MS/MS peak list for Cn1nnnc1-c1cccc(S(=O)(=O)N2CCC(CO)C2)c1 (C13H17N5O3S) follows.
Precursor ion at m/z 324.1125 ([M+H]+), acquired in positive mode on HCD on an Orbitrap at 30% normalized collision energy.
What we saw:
Tall (> 30 %)	131.060 149.071 281.095
Medium (5–30 %)	82.065 [C5H8N+] 83.073 [C5H9N+] 84.081 [C5H10N+] 90.034 100.075 [C5H10NO+] 134.060 136.079 182.027 [C8H8NO2S+] 195.022 249.069 263.084
Short (≤ 5 %)	56.049 [C3H6N+] 101.083 [C5H11NO+] 118.065 133.052 165.996 [C7H4NO2S+] 324.112 [C13H18N5O3S+]
